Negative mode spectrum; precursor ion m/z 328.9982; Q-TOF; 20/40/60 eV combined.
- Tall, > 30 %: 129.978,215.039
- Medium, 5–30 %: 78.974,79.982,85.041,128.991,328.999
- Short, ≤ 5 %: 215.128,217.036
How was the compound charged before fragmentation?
[M-H]-
Best-fit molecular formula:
C10H10ClF3N2O3S
Peak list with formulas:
215.039 C9H9ClFN2O-; 129.978 CH2F2NO2S-; 128.991 C6H3ClF-; 85.041 C3H5N2O-; 79.982 H2NO2S-
Write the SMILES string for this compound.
O=C(NCCNS(=O)(=O)C(F)F)c1cccc(F)c1Cl
